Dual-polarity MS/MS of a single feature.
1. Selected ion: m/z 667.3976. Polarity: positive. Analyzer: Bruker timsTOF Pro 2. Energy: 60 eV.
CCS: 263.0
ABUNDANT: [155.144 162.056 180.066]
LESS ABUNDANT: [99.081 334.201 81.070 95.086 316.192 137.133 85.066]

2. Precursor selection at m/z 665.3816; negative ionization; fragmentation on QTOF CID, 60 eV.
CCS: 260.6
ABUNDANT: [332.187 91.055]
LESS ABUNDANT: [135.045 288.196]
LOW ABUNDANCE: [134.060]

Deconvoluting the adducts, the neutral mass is 333.1952 from 667.3976 as [2M+H]+, 333.1944 from 665.3816 as [2M-H]-.
{"formula": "C19H27NO4", "fragments": "from the [2M-H]- precursor, 332.187 C19H26NO4-, 288.196 C18H26NO2-, 135.045 C8H7O2-, 91.055 C7H7-", "smiles": "CC(C)(C)C1OCCCC1CNC(=O)Cc1cccc(C(=O)O)c1"}
